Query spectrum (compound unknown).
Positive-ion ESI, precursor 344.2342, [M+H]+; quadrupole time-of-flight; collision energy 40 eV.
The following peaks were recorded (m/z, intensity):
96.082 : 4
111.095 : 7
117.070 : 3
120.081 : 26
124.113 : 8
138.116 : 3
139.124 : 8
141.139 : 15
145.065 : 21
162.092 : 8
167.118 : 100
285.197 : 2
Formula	C20H29N3O2
Smiles	c1cc(C(CC(=O)N2CC3CCCN3CC2C)NC(C)=O)ccc1C
Name	N-(3-{3-methyl-octahydropyrrolo[1,2-a]pyrazin-2-yl}-1-(4-methylphenyl)-3-oxopropyl)acetamide
